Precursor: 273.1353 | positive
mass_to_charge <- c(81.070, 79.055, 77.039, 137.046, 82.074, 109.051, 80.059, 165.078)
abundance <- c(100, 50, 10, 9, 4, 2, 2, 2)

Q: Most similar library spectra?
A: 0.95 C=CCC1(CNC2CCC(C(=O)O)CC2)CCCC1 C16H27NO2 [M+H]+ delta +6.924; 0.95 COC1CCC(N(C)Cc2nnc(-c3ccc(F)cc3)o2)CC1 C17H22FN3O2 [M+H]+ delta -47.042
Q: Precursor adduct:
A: [M+H]+
Q: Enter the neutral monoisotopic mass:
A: 272.1273
Q: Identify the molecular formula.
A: C14H16N4O2
Q: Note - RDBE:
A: 9
Q: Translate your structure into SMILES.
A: CCOc1cnc(-c2noc(C3CC=CCC3)n2)cn1
Q: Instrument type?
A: Bruker timsTOF Pro 2
Q: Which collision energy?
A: 40 eV
Q: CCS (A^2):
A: 167.2
